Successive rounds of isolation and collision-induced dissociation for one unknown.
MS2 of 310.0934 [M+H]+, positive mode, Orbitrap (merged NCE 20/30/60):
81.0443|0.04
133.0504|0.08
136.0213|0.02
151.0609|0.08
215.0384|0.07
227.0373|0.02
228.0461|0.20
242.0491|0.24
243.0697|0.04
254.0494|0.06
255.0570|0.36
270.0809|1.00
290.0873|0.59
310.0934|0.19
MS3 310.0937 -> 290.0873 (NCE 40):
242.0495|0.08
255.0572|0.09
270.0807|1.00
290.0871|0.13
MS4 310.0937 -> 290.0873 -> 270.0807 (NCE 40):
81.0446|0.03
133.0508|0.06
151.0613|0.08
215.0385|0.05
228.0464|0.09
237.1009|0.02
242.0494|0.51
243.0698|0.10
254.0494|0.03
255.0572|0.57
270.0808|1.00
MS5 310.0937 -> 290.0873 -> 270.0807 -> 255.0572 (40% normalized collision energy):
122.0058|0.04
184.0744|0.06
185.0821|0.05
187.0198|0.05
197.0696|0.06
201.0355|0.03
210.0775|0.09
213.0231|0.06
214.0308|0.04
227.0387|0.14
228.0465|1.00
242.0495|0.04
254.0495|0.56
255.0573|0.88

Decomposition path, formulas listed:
C13H14F2N5S+ -(FH)-> C13H13FN5S+ -(FH)-> C13H12N5S+ -(CH3)-> C12H9N5S+
1. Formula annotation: C13H13F2N5S
2. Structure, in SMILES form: CCc1cc2c(Nc3cnn(C)c3C(F)F)ncnc2s1
